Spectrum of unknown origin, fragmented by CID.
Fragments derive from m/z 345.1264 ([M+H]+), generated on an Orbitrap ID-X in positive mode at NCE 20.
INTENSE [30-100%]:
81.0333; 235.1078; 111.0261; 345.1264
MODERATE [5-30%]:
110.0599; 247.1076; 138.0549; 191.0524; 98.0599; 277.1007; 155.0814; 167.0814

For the [M+H]+ case the neutral comes to 345.1264 - 1.0073 = 344.1191 Da.
Accurate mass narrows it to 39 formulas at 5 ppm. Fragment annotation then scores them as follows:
C18H20N2O3S -1.0 ppm, 100%
C9H22FN6O3PS -1.3 ppm, 100%
C13H20F4N2O2S +2.8 ppm, 95%
C11H17FN8O2S +3.5 ppm, 100%
C15H21FN2O4S -4.3 ppm, 100%
Tie-break: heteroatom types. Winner C18H20N2O3S (-1.0 ppm, RDBE 10); runner-up C11H17FN8O2S needs more element kinds.
Formulas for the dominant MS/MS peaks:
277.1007 C14H17N2O2S+, loss of C4H4O
247.1076 C13H15N2O3+, loss of C5H6S
235.1078 C12H15N2O3+, loss of C6H6S
191.0524 C11H11OS+, loss of C7H10N2O2
138.0549 C7H8NO2+, loss of C11H13NOS
111.0261 C6H7S+, loss of C12H14N2O3
110.0599 C6H8NO+, loss of C12H13NO2S
98.0599 C5H8NO+, loss of C13H13NO2S
81.0333 C5H5O+, loss of C13H16N2O2S
These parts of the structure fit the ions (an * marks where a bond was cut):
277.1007 *CN(CCc1cccs1)C(=O)Cc1c(C)noc1C
247.1076 *CN(Cc1ccoc1)C(=O)Cc1c(C)noc1C
235.1078 *N(Cc1ccoc1)C(=O)Cc1c(C)noc1C
138.0549 *C(=O)Cc1c(C)noc1C
We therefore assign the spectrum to Cc1noc(C)c1CC(=O)N(CCc1cccs1)Cc1ccoc1, a compound of formula C18H20N2O3S.
